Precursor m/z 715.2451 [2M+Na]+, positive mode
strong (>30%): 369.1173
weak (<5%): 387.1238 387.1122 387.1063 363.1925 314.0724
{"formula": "C16H18N4O5", "instrument": "Bruker timsTOF Pro 2", "collision_energy": "20 eV", "ccs": "266.6"}
